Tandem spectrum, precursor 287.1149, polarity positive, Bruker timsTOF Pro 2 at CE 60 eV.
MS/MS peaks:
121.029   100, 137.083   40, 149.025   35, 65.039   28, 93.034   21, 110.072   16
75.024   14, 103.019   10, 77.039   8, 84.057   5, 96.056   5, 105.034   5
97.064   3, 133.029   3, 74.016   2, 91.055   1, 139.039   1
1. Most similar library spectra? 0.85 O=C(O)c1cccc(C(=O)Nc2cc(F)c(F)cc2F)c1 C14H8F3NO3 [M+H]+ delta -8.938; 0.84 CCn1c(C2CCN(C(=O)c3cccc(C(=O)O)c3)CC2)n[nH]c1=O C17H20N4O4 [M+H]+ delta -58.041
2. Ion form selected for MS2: [M+H]+
3. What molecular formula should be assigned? C14H14N4O3
4. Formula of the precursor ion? C14H15N4O3+
5. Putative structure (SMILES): c12nnc(C)n1CCN(C(=O)c1cccc(C(=O)O)c1)C2
